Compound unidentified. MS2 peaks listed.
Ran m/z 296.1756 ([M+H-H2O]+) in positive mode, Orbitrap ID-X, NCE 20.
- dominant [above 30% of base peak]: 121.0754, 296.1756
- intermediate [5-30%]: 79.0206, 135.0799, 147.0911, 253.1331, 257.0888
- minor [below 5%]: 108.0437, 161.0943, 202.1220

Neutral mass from [M+H-H2O]+: 296.1756 + 17.0033 = 313.1789 Da.
Candidates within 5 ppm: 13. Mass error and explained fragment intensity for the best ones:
C18H23N3O2 -0.4 ppm, 90%
C15H24FN3O3 -4.1 ppm, 90%
C11H20FN9O +4.5 ppm, 75%
Equal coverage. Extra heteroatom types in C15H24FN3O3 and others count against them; C18H23N3O2 stands (-0.4 ppm, RDBE 9).
Assigned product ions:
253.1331 C16H17N2O+, loss of C2H5N
202.1220 C13H16NO+, loss of C5H6N2
147.0911 C9H11N2+, loss of C9H11NO
135.0799 C9H11O+, loss of C9H11N3
121.0754 C7H9N2+, loss of C11H13NO
Fragment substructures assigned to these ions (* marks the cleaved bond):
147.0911 *CCN(CC*)c1ccccn1
135.0799 *CC(*)c1ccc(OC)cc1
The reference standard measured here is 1-(4-METHOXYPHENYL)-2-[4-(PYRIDIN-2-YL)PIPERAZIN-1-YL]ETHAN-1-OL, C18H23N3O2, c1cc(C(O)CN2CCN(c3ccccn3)CC2)ccc1OC.
